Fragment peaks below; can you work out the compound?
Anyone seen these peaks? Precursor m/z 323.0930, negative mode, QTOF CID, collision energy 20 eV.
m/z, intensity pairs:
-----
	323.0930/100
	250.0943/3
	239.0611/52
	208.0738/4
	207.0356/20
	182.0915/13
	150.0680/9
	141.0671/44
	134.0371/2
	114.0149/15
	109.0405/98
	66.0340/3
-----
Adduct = [M-H]-
Neutral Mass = 324.1005
Precursor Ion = C12H15N6O3S-
Fragments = 239.0611 C9H11N4O2S-; 141.0671 C6H9N2O2-; 109.0405 C5H5N2O-
Formula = C12H16N6O3S
Rdbe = 8
Groups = methoxy, urea, pyrrolidine
Smiles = COC1CC(c2nc(C)no2)N(C(=O)Nc2nnc(C)s2)C1
